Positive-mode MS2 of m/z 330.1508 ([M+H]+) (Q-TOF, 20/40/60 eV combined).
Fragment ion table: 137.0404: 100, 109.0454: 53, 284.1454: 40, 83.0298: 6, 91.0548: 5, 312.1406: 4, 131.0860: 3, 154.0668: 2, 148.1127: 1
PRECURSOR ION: C19H21FNO3+
FRAGMENTS: 284.1454 C18H19FNO+; 137.0404 C8H6FO+; 109.0454 C7H6F+
NEUTRAL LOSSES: CH2O2 (formic acid (or H2O + CO)) to 284.1454
FORMULA: C19H20FNO3
SMILES: CCC(CNC(=O)c1cccc(F)c1C)(C(=O)O)c1ccccc1
NAME: 2-{[(3-fluoro-2-methylphenyl)formamido]methyl}-2-phenylbutanoic acid
